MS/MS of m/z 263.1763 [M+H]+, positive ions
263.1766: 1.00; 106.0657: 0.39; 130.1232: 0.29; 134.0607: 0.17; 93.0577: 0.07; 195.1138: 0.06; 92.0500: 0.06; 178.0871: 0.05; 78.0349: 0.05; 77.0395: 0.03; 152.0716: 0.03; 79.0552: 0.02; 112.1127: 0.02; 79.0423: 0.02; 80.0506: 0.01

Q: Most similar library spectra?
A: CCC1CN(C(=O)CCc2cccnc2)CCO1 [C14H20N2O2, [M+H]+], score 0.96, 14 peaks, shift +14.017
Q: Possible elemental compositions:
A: C8H22N8S (+0.8 ppm), C15H22N2O2 (+3.4 ppm), C14H27ClO2 (-3.6 ppm), C8H19FN8O (+9.3 ppm); 8 CHNOPSFCl formulas within 10 ppm
Q: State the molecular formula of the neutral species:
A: C15H22N2O2
Q: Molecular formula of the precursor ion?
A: C15H23N2O2+
Q: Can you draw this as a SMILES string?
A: CCC1(C)CN(C(=O)CCc2cccnc2)CCO1
Q: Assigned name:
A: 1-(2-ethyl-2-methylmorpholin-4-yl)-3-(pyridin-3-yl)propan-1-one
Q: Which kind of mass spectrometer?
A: Bruker timsTOF Pro 2
Q: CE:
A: 20/40/60 eV combined
Q: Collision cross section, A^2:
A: 168.2
